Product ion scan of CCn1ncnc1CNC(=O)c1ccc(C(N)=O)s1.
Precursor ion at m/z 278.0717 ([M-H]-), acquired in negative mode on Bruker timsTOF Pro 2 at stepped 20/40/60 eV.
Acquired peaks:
126.0025 999
82.9967 69
92.0143 28
278.0680 26
